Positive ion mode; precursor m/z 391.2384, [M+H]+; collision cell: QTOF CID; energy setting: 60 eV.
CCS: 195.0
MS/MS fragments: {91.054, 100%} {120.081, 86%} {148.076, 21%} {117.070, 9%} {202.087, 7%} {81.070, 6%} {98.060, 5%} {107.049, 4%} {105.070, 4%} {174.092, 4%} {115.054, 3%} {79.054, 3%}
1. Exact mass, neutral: 390.2307
2. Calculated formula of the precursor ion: C25H31N2O2+
3. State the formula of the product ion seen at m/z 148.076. C9H10NO+
4. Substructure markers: 91.054 = benzyl/tropylium
5. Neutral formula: C25H30N2O2
6. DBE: 12
7. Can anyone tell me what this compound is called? N-methyl-4-[(2-oxopyrrolidin-1-yl)methyl]-N-(2-phenylcyclohexyl)benzamide
8. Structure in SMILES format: CN(C(=O)c1ccc(CN2CCCC2=O)cc1)C1CCCCC1c1ccccc1
